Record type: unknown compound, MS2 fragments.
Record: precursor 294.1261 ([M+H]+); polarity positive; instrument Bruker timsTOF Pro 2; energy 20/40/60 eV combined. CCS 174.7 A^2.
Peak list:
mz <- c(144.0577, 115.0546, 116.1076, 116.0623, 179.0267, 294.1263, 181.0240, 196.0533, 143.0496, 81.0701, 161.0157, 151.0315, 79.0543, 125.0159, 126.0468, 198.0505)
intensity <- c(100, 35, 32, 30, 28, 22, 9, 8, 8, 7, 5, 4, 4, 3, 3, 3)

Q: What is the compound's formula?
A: C16H20ClNO2
Q: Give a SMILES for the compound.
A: O=C(NCCC1CCCO1)C1CC1c1ccc(Cl)cc1
